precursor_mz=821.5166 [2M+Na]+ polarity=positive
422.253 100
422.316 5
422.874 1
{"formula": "C22H33N5O2", "instrument": "Bruker timsTOF Pro 2", "collision_energy": "20 eV", "ccs": "282.8"}
